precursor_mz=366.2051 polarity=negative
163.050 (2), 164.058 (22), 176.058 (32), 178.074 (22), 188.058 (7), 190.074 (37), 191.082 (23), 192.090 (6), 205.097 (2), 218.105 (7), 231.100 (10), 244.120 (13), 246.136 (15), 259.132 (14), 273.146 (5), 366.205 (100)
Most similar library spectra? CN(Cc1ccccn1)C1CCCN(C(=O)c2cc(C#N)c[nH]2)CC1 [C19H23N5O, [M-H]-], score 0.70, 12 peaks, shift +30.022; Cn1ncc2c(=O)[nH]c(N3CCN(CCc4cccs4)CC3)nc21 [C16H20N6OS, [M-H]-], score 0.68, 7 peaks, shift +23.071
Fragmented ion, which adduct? [M-H]-
exact_mass_neutral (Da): 367.2121
Formula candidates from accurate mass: C19H25N7O (+0.9 ppm), C16H34FN3OS2 (-1.0 ppm), C13H27F2N7O3 (-5.4 ppm), C23H29NO3 (-6.4 ppm), C17H35Cl2N3O (-9.1 ppm); 38 CHNOPSFCl formulas within 10 ppm
Candidate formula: C19H25N7O
Main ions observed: 259.132 C12H15N6O-; 246.136 C12H16N5O-; 244.120 C12H14N5O-; 191.082 C8H9N5O-; 190.074 C8H8N5O-; 178.074 C7H8N5O-; 176.058 C7H6N5O-; 164.058 C6H6N5O-
Which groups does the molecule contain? tertiary amine, pyridine, pyrazole, pyrimidine
Any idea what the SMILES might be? CN(Cc1ccccn1)C1CCCN(c2nc3c(cnn3C)c(=O)[nH]2)CC1
MS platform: Bruker timsTOF Pro 2
CE: 40 eV
CCS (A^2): 259.3
